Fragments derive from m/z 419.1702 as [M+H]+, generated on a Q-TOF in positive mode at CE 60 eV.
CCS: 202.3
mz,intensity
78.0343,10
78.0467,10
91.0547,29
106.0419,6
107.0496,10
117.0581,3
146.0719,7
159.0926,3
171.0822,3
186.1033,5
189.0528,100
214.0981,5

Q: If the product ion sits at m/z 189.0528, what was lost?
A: C12H14N4O
Q: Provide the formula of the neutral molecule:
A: C21H21F3N4O2
Q: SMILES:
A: CC(C)c1c(C(=O)NCc2cccc(OCC(F)(F)F)c2)cnn1-c1ccccn1
